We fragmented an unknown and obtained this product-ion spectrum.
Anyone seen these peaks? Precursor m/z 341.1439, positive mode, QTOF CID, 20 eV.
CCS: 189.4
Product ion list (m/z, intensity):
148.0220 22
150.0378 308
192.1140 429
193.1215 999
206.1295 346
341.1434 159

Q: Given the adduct [M+H]+, what is the neutral mass? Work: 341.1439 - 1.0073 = 340.1366 Da.
Taking C18H20N4OS from the 61 candidates at 10 ppm (+2.5 ppm error, RDBE 11).
Interpreting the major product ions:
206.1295 C11H16N3O+, loss of C7H5NS
193.1215 C10H15N3O+, loss of C8H6NS
192.1140 C10H14N3O+, loss of C8H7NS
150.0378 C8H8NS+, loss of C10H13N3O
The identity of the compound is CCCn1nc2c(cc1=O)CN(Cc1nc3ccccc3s1)CC2, formula C18H20N4OS.
